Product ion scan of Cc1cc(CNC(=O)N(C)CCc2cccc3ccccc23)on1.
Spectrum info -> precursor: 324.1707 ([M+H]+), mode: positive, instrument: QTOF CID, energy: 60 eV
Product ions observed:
masses: [77.039,96.045,115.055,127.055,128.062,129.070,151.055,152.063,153.071,154.078,155.086]
heights: [0.15,0.04,0.48,0.55,0.44,0.46,0.02,0.17,1.00,0.63,0.94]
ion: ["C6H5+","C5H6NO+",null,"C10H7+","C10H8+","C10H9+","C12H7+","C12H8+","C12H9+","C12H10+","C12H11+"]
Collision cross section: 167.7
